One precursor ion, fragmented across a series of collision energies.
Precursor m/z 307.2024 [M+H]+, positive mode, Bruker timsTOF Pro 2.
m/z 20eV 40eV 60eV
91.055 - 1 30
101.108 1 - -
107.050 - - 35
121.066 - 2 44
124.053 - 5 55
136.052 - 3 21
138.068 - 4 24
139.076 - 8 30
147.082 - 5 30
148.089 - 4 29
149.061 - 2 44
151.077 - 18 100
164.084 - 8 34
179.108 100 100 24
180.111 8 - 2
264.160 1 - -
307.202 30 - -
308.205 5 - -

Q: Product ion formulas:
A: 179.108 C11H15O2+; 164.084 C10H12O2+; 148.089 C10H12O+; 147.082 C10H11O+; 139.076 C8H11O2+; 138.068 C8H10O2+; 136.052 C8H8O2+; 124.053 C7H8O2+
Q: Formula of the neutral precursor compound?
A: C17H26N2O3
Q: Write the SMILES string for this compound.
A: N1(C(=O)C(C)(C)c2ccc(OC)c(OC)c2)CCCNCC1
